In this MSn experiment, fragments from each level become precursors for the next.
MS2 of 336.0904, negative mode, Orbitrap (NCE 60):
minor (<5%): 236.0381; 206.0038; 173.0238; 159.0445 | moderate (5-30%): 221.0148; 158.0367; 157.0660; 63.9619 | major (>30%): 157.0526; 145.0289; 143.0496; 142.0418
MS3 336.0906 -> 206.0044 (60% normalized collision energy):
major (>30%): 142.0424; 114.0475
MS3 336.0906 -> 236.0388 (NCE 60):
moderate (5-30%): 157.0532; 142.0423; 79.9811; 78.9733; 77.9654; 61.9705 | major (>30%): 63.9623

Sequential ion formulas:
C16H18NO5S- -(C6H12NO2)-> C10H6O3S-
C16H18NO5S- -(C5H8O2)-> C11H10NO3S-
Note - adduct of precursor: [M-H]-. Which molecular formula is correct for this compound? C16H19NO5S. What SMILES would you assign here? COc1ccc(S(=O)(=O)NC(C(=O)O)C(C)C)c2ccccc12.
